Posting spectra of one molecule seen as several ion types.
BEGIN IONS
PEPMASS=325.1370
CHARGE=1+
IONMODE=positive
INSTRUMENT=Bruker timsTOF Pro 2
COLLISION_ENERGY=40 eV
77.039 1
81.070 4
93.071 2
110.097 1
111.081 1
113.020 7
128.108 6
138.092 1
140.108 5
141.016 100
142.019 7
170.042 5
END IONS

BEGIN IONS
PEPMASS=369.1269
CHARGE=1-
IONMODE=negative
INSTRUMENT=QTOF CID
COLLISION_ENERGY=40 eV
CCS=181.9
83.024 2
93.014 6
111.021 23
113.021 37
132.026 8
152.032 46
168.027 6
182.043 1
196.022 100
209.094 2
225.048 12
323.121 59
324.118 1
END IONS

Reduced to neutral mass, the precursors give 324.1297 from 325.1370 as [M+H]+; 324.1287 from 369.1269 as [M+HCOO]-.
- Which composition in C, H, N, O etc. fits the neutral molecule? C16H18F2N2O3
- Major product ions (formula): from the [M+HCOO]- precursor, 323.121 C16H17F2N2O3-; 196.022 C9H4F2NO2-; 152.032 C8H4F2N-; 113.021 C6H3F2-; 111.021 C4H3N2O2-
- Best-matching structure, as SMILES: O=C(NCC(=O)N1CC2(CCOCC2)C1)c1cc(F)cc(F)c1
